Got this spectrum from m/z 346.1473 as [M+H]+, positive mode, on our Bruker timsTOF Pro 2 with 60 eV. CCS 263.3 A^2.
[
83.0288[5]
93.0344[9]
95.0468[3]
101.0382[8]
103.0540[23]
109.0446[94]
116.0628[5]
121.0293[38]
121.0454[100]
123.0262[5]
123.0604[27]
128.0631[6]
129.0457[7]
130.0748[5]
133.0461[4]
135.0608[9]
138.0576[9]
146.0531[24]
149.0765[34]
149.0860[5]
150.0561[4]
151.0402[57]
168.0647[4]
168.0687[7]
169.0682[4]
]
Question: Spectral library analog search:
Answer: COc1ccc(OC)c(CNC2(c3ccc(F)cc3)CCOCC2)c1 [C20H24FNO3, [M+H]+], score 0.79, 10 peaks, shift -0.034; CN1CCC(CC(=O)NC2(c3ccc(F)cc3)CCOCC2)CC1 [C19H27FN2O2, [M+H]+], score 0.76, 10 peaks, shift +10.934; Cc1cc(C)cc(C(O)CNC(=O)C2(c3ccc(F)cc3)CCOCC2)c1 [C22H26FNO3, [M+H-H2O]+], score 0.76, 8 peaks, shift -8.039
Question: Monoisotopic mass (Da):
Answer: 345.1376
Question: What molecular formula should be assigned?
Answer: C19H20FNO4
Question: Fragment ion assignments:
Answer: 149.0765 C10H10F+, 121.0454 C8H6F+, 109.0446 C7H6F+
Question: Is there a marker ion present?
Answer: 109.0446 = fluorobenzyl
Question: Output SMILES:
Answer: O=C(NC1(c2ccc(F)cc2)CCOCC1)c1occ2c1CCOC2
